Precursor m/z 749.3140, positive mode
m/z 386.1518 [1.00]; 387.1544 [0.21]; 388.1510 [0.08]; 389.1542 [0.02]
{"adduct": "[2M+Na]+", "formula": "C18H25N3O3S", "precursor_ion": "C36H50N6NaO6S2+", "instrument": "Bruker timsTOF Pro 2", "collision_energy": "20 eV", "ccs": "278.4"}
